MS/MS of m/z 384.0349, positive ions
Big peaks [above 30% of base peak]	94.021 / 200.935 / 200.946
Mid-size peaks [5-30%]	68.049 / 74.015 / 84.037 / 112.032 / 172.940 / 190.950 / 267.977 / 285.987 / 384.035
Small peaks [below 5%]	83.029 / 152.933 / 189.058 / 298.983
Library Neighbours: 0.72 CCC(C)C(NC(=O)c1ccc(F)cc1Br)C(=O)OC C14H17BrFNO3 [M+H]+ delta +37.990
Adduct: [M+H]+
Formula: C15H15BrFN3O3
Precursor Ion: C15H16BrFN3O3+
Groups: amide, alcohol, benzene ring, pyrrolidine, aryl fluoride, aryl bromide
Name: (3R,5R)-1-(3-bromo-5-fluorobenzoyl)-5-(5-ethyl-1,3,4-oxadiazol-2-yl)pyrrolidin-3-ol
Smiles: CCc1nnc(C2CC(O)CN2C(=O)c2cc(F)cc(Br)c2)o1
Instrument: Orbitrap ID-X, MSn scans merged into one pseudo-MS2
Collision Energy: merged NCE 20/30/40/60
